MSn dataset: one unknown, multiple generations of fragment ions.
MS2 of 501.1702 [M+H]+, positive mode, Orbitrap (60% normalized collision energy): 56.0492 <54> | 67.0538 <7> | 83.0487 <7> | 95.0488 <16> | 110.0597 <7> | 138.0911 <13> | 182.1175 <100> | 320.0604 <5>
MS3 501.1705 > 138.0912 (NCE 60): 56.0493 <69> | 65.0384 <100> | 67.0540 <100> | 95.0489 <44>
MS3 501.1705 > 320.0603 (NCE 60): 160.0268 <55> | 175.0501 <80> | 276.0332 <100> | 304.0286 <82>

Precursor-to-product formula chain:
C25H27ClFN4O4+ -(C17H15ClFN3O3)-> C8H12NO+
C25H27ClFN4O4+ -(C10H15NO2)-> C15H12ClFN3O2+
FORMULA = C25H26ClFN4O4
SMILES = COc1cc2ncnc(Nc3ccc(F)c(Cl)c3)c2cc1OCCN1CC2(CC2)C2(C1)OCCO2
NAME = Simotinib
